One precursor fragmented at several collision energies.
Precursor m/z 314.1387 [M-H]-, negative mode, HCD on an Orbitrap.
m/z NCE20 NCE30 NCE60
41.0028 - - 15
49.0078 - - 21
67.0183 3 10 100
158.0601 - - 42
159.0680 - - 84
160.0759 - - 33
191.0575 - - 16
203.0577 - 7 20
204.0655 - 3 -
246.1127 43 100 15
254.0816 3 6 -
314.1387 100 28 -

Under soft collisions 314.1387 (C18H20NO4-) leads; under hard collisions 67.0183 (C4H3O-) leads.
{"formula": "C18H21NO4", "smiles": "CC1=C(C(=O)OC(C)C)C(c2ccco2)C2=C(CCCC2=O)N1"}
